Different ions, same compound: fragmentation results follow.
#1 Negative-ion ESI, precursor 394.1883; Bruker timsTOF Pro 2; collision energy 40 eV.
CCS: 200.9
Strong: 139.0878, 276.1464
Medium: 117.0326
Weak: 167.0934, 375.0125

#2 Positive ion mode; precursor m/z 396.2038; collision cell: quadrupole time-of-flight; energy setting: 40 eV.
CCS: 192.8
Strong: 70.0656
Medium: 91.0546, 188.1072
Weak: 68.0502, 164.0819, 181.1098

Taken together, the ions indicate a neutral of 395.1956 from 394.1883 as [M-H]-; 395.1965 from 396.2038 as [M+H]+.
What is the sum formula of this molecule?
C21H25N5O3
Top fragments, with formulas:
from the [M+H]+ precursor, 188.1072 C12H14NO+, 181.1098 C8H13N4O+, 164.0819 C8H10N3O+, 91.0546 C7H7+, 70.0656 C4H8N+
Elucidated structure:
Cn1cc(N2CCC(NC(=O)C3CCCN3C(=O)Cc3ccccc3)C2=O)cn1
